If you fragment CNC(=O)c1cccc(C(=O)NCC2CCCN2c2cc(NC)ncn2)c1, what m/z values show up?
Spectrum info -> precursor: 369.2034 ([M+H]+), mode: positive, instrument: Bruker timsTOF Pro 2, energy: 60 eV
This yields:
less abundant (5–30 %): 189.114 [C10H13N4+]	177.113 [C9H13N4+]	149.085	133.029 [C8H5O2+]	109.064	103.018 [C7H3O+]	81.045 [C4H5N2+]	75.023 [C6H3+] | abundant (> 30 %): 191.129 [C10H15N4+]	163.098 [C8H11N4+]	162.055 [C9H8NO2+]	137.083 [C6H9N4+]	134.061 [C8H8NO+]	106.066 [C7H8N+]
